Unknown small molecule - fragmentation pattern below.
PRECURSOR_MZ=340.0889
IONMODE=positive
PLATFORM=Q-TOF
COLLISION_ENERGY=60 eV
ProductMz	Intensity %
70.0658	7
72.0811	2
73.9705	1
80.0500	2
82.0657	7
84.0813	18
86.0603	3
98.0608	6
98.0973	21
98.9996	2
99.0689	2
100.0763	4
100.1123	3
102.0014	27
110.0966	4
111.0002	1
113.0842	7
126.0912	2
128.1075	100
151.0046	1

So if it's [M+H]+, the molecule itself is 340.0889 - 1.0073 = 339.0816 Da.
Taking C15H18ClN3O2S from the 91 candidates at 10 ppm (+2.4 ppm error, RDBE 8).
Product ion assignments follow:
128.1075 C7H14NO+, loss of C8H5ClN2OS
113.0842 C6H11NO+, loss of C9H8ClN2OS
98.0973 C6H12N+, loss of C9H7ClN2O2S
84.0813 C5H10N+, loss of C10H9ClN2O2S
70.0658 C4H8N+, loss of C11H11ClN2O2S
Solution: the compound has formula C15H18ClN3O2S and SMILES CC1CN(CCSc2nnc(-c3ccccc3Cl)o2)CCO1.
